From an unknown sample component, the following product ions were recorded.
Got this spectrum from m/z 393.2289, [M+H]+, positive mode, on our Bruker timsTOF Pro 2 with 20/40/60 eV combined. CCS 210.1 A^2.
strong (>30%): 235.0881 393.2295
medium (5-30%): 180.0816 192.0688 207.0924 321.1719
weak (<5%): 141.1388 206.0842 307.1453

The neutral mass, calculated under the [M+H]+ assumption, is 393.2289 - 1.0073 = 392.2216 Da.
The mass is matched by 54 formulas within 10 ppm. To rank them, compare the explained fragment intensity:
C23H28N4O2 +1.0 ppm, 100%
C11H31F2N8O3P -2.2 ppm, 80%
C15H32N6O4S +2.7 ppm, 75%
Top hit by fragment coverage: C23H28N4O2 [+1.0 ppm, RDBE 12]
Fragment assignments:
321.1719 C19H21N4O+, loss of C4H8O
235.0881 C15H11N2O+, loss of C8H18N2O
207.0924 C14H11N2+, loss of C9H18N2O2
192.0688 C13H8N2+, loss of C10H21N2O2
The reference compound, Cc1cccc(-n2cnc3cc(C(=O)N4CCN(C(C)(C)CO)CC4)ccc32)c1, has the formula C23H28N4O2.
